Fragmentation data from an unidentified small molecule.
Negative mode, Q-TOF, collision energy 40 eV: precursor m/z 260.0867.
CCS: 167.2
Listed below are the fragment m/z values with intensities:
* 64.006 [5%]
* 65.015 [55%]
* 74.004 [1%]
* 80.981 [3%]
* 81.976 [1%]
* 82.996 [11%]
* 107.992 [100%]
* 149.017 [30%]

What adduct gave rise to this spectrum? [M-H]-
What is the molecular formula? C13H15N3OS
Structure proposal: CC(NC(=O)c1cc(-c2cccs2)n[nH]1)C1CC1
